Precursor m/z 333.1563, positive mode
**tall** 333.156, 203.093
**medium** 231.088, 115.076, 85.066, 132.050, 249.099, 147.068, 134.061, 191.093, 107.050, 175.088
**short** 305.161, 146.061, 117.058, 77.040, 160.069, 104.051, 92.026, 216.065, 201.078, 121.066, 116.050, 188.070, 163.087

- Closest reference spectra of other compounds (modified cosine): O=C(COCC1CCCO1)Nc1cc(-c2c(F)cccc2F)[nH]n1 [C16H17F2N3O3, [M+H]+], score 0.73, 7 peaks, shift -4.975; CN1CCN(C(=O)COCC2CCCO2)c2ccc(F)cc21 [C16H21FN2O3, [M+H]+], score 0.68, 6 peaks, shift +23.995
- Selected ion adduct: [M+H]+
- Elemental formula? C16H20N4O4
- Which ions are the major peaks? 249.099 C11H13N4O3+; 231.088 C11H11N4O2+; 203.093 C10H11N4O+; 115.076 C6H11O2+; 85.066 C5H9O+
- Which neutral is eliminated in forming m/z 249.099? C5H8O
- Which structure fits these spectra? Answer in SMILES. COc1cccc(-n2cc(NC(=O)COCC3CCCO3)nn2)c1
- Annotated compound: N-[1-(3-methoxyphenyl)-1H-1,2,3-triazol-4-yl]-2-[(oxolan-2-yl)methoxy]acetamide
- Instrument: Bruker timsTOF Pro 2
- Which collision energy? 20/40/60 eV combined
- Collision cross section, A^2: 179.7
